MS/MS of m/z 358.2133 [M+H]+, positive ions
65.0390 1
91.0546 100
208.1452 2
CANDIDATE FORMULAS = C20H27N3O3 (+2.2 ppm), C18H29F2N3S (+2.8 ppm), C17H31ClF3NO (+3.9 ppm), C20H27F4N (-5.4 ppm), C16H23N9O (+9.7 ppm); 41 CHNOPSFCl formulas within 10 ppm
FORMULA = C20H27N3O3
FRAGMENTS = 91.0546 C7H7+
DIAGNOSTIC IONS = 91.0546 = benzyl/tropylium
SMILES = CC(C)n1cc(C2CN(C(=O)COCc3ccccc3)CC2CO)cn1
INSTRUMENT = Bruker timsTOF Pro 2
COLLISION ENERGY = 40 eV
CCS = 192.2
